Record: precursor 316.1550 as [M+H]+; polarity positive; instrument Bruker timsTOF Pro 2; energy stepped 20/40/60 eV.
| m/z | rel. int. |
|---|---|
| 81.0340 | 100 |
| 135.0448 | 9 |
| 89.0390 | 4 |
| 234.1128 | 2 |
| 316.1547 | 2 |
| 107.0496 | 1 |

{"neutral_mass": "315.1471", "formula": "C18H21NO4", "precursor_ion": "C18H22NO4+", "fragments": "135.0448 C8H7O2+; 89.0390 C7H5+; 81.0340 C5H5O+", "smiles": "O=C(c1ccc(CO)cc1)N(Cc1ccco1)CC1CCCO1"}
